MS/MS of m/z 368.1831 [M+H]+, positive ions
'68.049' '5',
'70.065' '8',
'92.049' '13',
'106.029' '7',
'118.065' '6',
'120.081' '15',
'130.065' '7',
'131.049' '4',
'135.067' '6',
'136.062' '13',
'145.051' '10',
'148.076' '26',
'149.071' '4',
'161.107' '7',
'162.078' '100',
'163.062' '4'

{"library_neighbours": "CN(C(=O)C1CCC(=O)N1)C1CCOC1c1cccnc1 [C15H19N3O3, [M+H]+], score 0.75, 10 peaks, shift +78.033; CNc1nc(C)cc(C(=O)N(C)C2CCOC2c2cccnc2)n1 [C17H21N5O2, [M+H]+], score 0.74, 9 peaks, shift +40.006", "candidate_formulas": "C18H21N7O2 (+0.4 ppm), C16H34NO2PS2 (-2.8 ppm), C17H25F4NO3 (-3.4 ppm), C13H21F4N7O (+4.0 ppm); 28 CHNOPSFCl formulas within 5 ppm", "formula": "C18H21N7O2", "smiles": "CC(C(=O)N(C)C1CCOC1c1cccnc1)n1cnc2c(N)ncnc21", "instrument": "Orbitrap ID-X", "collision_energy": "NCE 60%"}
